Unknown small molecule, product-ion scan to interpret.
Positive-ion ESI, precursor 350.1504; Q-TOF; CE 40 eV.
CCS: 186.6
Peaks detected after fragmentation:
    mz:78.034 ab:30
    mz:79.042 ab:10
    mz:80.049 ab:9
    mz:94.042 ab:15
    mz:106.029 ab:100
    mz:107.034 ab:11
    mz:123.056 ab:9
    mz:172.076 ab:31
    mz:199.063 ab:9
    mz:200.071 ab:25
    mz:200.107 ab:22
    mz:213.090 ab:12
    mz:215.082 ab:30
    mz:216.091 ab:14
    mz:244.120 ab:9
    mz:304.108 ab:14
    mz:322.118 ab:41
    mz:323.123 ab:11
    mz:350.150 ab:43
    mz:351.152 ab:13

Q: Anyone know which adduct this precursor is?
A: [M+H]+
Q: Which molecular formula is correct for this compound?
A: C20H19N3O3
Q: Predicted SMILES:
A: CCOc1ccc(Oc2cc(CNC(=O)c3ccncc3)ccn2)cc1
